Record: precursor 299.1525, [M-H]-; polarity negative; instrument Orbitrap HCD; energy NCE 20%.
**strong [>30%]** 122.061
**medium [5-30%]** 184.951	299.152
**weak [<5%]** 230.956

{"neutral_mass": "300.1586", "candidate_formulas": "C9H20N10S (+1.5 ppm), C14H25N2O3P (-1.7 ppm), C10H22F2N4O4 (-3.8 ppm), C16H20N4O2 (+3.8 ppm), C12H25FO7 (+4.5 ppm); 11 CHNOPSFCl formulas within 5 ppm", "formula": "C16H20N4O2", "fragments": "122.061 C7H8NO-", "smiles": "COc1cccc(NC(=O)NC2CCCc3nn(C)cc32)c1"}
